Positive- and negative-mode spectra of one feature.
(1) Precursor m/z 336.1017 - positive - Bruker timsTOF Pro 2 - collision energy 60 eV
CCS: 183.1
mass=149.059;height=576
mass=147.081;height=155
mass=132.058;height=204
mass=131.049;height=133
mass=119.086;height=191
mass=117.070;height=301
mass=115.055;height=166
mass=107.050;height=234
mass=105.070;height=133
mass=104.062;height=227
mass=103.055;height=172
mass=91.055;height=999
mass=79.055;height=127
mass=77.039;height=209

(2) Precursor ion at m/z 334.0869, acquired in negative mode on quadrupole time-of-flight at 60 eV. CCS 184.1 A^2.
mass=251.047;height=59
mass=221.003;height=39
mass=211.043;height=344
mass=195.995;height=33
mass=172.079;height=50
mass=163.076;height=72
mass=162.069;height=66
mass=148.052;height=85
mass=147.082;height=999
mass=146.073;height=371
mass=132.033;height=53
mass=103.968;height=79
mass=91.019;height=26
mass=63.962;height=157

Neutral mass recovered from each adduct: 335.0944 from 336.1017 as [M+H]+; 335.0942 from 334.0869 as [M-H]-.
Formula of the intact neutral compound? C15H17N3O4S
Can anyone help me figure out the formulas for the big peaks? from the [M+H]+ precursor, 117.070 C9H9+; 107.050 C7H7O+; 104.062 C8H8+; 91.055 C7H7+; 77.039 C6H5+
2D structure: CC1(C)Cc2cc(S(=O)(=O)Nc3noc(C4CC4)n3)ccc2O1
